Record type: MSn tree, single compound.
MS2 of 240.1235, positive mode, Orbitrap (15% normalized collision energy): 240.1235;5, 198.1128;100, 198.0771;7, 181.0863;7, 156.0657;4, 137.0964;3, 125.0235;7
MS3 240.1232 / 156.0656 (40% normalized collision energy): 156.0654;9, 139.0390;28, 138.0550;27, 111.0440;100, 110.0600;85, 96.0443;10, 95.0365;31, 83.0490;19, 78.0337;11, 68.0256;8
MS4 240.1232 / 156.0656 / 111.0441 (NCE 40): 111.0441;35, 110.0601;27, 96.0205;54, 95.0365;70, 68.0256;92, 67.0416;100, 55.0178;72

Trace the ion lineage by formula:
C12H18NO4+, minus C5H8O gives C7H10NO3+, minus CH3NO gives C6H7O2+
1. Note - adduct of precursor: [M+H]+
2. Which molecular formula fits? C12H17NO4
3. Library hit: Campyrone C
4. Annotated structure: COc1cc(C(NC(C)=O)C(C)C)oc(=O)c1
